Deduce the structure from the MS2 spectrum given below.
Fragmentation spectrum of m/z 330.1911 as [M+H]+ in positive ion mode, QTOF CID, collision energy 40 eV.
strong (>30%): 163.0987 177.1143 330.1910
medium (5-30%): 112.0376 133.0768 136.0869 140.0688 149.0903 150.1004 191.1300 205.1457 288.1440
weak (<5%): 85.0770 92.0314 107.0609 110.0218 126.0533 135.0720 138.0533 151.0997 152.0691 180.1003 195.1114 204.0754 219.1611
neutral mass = 329.1827
fragments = 177.1143 C9H13N4+, 163.0987 C8H11N4+, 136.0869 C7H10N3+
formula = C15H22F3N5
smiles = CC1CN(CC(F)(F)F)CCN(c2cc(NC3CC3)ncn2)C1
